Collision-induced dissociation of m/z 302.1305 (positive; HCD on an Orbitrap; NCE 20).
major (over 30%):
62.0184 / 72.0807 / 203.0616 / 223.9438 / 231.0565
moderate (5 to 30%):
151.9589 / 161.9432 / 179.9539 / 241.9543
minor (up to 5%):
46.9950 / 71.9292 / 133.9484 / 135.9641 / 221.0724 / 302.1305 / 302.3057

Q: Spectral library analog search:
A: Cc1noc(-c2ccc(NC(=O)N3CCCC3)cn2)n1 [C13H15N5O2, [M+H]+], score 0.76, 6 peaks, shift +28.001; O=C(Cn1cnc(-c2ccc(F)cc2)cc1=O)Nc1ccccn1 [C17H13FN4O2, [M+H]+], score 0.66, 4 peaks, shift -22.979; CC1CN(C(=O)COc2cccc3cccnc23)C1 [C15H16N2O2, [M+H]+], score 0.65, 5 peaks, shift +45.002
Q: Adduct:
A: [M+H]+
Q: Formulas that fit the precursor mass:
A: C16H16FN3O2 (+1.9 ppm), C9H24N3O4PS (+2.4 ppm), C8H23N5O3S2 (-3.3 ppm); 17 CHNOPSFCl formulas within 5 ppm
Q: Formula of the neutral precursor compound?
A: C16H16FN3O2
Q: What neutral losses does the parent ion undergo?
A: C4H9N (pyrrolidine) to 231.0565
Q: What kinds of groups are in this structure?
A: amide; benzene ring; pyrrolidine; aryl fluoride
Q: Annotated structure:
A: O=C(Cn1nc(-c2ccccc2F)ccc1=O)N1CCCC1
